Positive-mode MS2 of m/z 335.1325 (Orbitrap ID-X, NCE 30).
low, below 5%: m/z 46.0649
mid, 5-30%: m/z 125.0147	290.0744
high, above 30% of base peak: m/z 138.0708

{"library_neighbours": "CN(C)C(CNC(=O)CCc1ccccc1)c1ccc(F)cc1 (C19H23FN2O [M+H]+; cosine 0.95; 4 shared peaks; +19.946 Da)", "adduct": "[M+H]+", "formula": "C18H20ClFN2O", "fragments": "290.0744 C16H14ClFNO+, 138.0708 C8H9FN+, 46.0649 C2H8N+", "neutral_losses": "C2H7N (dimethylamine or ethylamine) to 290.0744", "smiles": "CN(C)C(CNC(=O)Cc1ccc(Cl)cc1)c1ccc(F)cc1"}
